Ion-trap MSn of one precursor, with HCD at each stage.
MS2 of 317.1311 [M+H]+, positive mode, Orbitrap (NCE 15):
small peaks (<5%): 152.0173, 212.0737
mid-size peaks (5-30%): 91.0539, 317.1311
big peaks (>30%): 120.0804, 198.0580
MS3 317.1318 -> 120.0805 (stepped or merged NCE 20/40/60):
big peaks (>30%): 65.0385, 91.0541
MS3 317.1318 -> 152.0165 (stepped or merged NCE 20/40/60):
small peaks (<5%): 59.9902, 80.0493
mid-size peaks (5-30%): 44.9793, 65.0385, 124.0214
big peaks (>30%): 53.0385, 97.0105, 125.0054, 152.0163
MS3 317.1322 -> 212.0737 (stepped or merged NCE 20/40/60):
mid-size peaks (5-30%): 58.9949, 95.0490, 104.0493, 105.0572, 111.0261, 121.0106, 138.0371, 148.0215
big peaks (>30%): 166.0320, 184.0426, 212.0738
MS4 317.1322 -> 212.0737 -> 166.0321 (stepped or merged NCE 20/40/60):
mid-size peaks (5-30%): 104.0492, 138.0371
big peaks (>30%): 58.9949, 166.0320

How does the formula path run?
C17H21N2O2S+ -(C9H11NO2S)-> C8H10N+
C17H21N2O2S+ -(C10H15NO)-> C7H6NOS+
C17H21N2O2S+ -(C7H7N)-> C10H14NO2S+ -(C2H6O)-> C8H8NOS+
1. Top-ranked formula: C17H20N2O2S
2. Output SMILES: C1CN(Cc2ccccc2)Cc2sc(N)c(C(=O)OCC)c21
3. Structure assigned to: Tinoridine
